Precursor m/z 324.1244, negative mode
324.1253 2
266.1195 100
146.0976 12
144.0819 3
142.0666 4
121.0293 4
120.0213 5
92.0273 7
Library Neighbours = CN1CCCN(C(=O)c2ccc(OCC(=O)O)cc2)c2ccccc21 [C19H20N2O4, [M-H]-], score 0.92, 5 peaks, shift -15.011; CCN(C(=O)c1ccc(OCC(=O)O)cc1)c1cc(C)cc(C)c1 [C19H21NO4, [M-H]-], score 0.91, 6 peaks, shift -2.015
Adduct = [M-H]-
Candidate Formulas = C19H19NO4 (+0.8 ppm), C7H19F4N7OS (+2.7 ppm), C12H16F5N5 (-2.8 ppm), C11H23N3O6S (+2.8 ppm), C12H24NO7P (+8.1 ppm); 46 CHNOPSFCl formulas within 10 ppm
Formula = C19H19NO4
Fragments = 266.1195 C17H16NO2-; 146.0976 C10H12N-; 142.0666 C10H8N-; 120.0213 C7H4O2-; 92.0273 C6H4O-
Groups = carboxylic acid, amide, benzene ring
Smiles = c1(OCC(=O)O)ccc(C(=O)N2CCCc3c(C)cccc32)cc1
Instrument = Bruker timsTOF Pro 2
Collision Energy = 20/40/60 eV combined
Ccs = 187.1
